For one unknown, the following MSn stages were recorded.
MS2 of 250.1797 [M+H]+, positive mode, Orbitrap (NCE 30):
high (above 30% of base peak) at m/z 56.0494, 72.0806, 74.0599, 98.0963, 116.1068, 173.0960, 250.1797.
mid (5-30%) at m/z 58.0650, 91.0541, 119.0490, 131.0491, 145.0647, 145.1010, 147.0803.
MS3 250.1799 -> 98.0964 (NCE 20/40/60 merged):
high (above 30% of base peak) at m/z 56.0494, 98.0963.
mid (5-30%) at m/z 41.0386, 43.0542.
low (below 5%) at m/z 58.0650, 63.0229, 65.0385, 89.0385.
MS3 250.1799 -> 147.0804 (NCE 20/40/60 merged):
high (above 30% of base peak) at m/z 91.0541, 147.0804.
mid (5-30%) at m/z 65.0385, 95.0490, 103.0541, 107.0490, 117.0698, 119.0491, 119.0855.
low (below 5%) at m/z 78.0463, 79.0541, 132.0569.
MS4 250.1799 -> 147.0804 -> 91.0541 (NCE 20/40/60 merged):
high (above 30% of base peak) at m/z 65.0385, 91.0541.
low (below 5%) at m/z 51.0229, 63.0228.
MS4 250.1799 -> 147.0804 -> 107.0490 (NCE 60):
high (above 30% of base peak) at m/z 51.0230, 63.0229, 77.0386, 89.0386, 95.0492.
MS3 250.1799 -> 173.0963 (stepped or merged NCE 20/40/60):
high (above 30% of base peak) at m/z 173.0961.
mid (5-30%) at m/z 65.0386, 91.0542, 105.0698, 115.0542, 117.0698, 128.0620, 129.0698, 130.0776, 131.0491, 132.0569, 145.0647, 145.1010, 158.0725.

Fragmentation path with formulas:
C15H24NO2+ -(C9H12O2)-> C6H12N+
C15H24NO2+ -(C5H13NO)-> C10H11O+ -(C3H4O)-> C7H7+
C15H24NO2+ -(C5H13NO)-> C10H11O+ -(C3H4)-> C7H7O+
C15H24NO2+ -(C3H11NO)-> C12H13O+
{"formula": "C15H23NO2", "class": "Benzenoids / Phenol ethers", "smiles": "C=CCc1ccccc1OCC(O)CNC(C)C", "name": "Alprenolol"}
